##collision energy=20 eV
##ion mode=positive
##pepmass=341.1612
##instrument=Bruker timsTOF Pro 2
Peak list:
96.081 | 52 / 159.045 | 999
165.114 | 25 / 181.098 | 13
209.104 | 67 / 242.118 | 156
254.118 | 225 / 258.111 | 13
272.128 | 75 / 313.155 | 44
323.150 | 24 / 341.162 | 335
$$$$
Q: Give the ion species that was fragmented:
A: [M+H]+
Q: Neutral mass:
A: 340.1535
Q: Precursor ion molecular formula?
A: C18H21N4O3+
Q: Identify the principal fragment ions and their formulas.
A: 272.128 C16H18NO3+, 254.118 C16H16NO2+, 242.118 C15H16NO2+, 209.104 C9H13N4O2+, 159.045 C10H7O2+, 96.081 C6H10N+
Q: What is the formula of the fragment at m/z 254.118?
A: C16H16NO2+
Q: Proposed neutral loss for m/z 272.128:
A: C2H3N3
Q: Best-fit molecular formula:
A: C18H20N4O3
Q: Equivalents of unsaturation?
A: 11
Q: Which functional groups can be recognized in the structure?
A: amide; alcohol; benzene ring; piperidine; furan
Q: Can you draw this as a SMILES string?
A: o1c(C(=O)N2CCCC(O)(Cn3ccnn3)C2)c(C)c2ccccc12
